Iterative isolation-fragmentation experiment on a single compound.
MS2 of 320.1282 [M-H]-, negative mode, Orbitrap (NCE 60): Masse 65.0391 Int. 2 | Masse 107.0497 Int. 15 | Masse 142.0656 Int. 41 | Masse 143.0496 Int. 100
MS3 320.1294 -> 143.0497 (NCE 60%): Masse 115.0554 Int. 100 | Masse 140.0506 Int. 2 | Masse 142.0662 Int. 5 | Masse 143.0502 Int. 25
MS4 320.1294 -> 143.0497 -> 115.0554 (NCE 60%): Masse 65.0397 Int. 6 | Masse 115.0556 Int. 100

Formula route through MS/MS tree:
C20H18NO3- -(C10H11NO2)-> C10H7O- -(CO)-> C9H7-
Formula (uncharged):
C20H19NO3
What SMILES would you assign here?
O=C(COc1ccc2ccccc2c1)NCCc1cccc(O)c1
Name:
N-[2-(3-hydroxyphenyl)ethyl]-2-(naphthalen-2-yloxy)acetamide
